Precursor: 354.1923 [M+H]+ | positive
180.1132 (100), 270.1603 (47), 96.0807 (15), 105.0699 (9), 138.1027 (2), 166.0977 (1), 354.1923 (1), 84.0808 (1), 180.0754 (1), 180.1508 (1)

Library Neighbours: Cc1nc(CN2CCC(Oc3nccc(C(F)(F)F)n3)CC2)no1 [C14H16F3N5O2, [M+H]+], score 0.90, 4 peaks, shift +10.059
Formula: C19H23N5O2
Fragments: 270.1603 C16H20N3O+, 180.1132 C9H14N3O+, 105.0699 C8H9+, 96.0807 C6H10N+
Smiles: Cc1ccc(Cc2noc(CN3CCCCC3c3nc(C)no3)n2)cc1
Name: 3-methyl-5-(1-{[3-(4-methylbenzyl)-1,2,4-oxadiazol-5-yl]methyl}-2-piperidyl)-1,2,4-oxadiazole
Instrument: Orbitrap ID-X
Collision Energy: NCE 20
